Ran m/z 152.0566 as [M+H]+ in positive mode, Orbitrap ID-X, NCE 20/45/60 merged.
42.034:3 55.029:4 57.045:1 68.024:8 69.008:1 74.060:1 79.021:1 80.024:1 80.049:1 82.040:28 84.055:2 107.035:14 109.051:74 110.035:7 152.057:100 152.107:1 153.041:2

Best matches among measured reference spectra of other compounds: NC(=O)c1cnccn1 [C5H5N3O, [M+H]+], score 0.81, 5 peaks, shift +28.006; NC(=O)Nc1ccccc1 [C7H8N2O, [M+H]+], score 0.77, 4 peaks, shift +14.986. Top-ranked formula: C5H5N5O. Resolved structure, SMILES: Nc1nc(=O)n2ccnc2[nH]1.
